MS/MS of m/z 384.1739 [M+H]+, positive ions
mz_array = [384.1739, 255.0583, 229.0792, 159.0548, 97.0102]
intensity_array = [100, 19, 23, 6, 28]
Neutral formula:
C21H25N3O2S
Molecular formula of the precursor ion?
C21H26N3O2S+
What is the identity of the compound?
2-methyl-N-[1-(oxan-2-yl)ethyl]-1-[(thiophen-3-yl)methyl]-1H-1,3-benzodiazole-5-carboxamide
Canonical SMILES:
Cc1nc2cc(C(=O)NC(C)C3CCCCO3)ccc2n1Cc1ccsc1
Which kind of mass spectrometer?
Orbitrap ID-X
Which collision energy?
20% (normalized)
